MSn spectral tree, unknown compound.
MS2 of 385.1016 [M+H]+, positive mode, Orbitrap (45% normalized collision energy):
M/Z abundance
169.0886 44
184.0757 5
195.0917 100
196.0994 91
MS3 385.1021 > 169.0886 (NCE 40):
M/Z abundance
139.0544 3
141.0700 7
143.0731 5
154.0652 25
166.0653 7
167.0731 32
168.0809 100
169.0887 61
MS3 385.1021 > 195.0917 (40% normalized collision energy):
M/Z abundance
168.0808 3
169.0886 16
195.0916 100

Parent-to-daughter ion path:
C20H18FN2O3S+ -(C7H7FO3S)-> C13H11N2+
Deduce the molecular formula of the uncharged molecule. C20H17FN2O3S
Molecular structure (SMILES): COc1ccc(F)cc1S(=O)(=O)N1CCc2cc(-c3ccncc3)ccc21
